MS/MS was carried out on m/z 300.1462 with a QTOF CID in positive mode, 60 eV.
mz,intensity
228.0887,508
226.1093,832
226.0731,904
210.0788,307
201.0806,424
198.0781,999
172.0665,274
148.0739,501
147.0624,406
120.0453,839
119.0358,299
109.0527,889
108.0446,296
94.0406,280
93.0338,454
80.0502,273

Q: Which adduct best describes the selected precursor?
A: [M+H]+
Q: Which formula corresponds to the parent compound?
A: C15H17N5O2
Q: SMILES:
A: CCn1cnc2c(Nc3ccc(OCCO)cc3)ncnc21
